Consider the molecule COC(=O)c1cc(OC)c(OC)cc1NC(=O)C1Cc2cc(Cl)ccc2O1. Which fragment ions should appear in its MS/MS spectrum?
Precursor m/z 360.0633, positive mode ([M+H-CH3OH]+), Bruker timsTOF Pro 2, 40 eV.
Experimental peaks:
125.0157 (74)(C7H6Cl+) 180.0665 (100)(C9H10NO3+)
181.0057 (57)(C9H6ClO2+) 206.0457 (81)(C10H8NO4+)
206.9848 (76) 208.0607 (45)(C10H10NO4+)
298.0264 (54)(C16H9ClNO3+) 342.0529 (54)(C18H13ClNO4+)
